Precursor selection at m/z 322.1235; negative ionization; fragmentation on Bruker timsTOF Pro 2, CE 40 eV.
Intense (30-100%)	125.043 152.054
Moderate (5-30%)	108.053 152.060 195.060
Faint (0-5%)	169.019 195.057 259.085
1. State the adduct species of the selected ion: [M-H]-
2. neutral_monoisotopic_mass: 323.1304
3. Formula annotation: C15H21N3O3S
4. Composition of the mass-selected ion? C15H20N3O3S-
5. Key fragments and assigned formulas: 195.060 C9H11N2OS-; 152.060 C7H8N2O2-; 152.054 C8H10NS-
6. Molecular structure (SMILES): NC(=O)C1(O)CCN(C(=O)c2scnc2C2CCCC2)CC1
